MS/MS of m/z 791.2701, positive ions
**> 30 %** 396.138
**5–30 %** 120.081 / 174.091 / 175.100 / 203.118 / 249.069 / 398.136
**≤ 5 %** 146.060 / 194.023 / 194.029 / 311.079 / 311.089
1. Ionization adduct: [2M+H]+
2. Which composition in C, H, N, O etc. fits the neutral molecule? C21H21N3O3S
3. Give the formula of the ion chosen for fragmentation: C42H43N6O6S2+
4. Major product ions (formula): 396.138 C21H22N3O3S+, 249.069 C12H13N2O2S+, 203.118 C12H15N2O+, 174.091 C11H12NO+, 146.060 C9H8NO+, 120.081 C8H10N+
5. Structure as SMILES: Cc1cccc(N2CCC(N(C)S(=O)(=O)c3cccc4cnccc34)C2=O)c1
6. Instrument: Bruker timsTOF Pro 2
7. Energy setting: 60 eV
8. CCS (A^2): 274.7
